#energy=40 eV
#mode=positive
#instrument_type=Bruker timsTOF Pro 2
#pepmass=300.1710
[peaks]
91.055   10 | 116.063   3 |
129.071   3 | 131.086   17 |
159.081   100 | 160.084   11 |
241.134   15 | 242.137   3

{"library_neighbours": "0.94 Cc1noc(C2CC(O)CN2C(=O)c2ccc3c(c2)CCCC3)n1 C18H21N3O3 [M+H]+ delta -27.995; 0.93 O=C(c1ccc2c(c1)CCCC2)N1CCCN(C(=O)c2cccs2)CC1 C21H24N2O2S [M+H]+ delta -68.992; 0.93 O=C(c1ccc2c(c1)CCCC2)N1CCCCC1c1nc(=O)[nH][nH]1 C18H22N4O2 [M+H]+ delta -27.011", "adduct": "[M+H]+", "formula": "C17H21N3O2", "fragments": "241.134 C15H17N2O+; 131.086 C10H11+; 129.071 C10H9+; 116.063 C9H8+; 91.055 C7H7+", "rdbe": "9", "name": "N-{2-[5-(5,6,7,8-tetrahydronaphthalen-2-yl)-1,2,4-oxadiazol-3-yl]propan-2-yl}acetamide", "smiles": "CC(=O)NC(C)(C)c1noc(-c2ccc3c(c2)CCCC3)n1"}
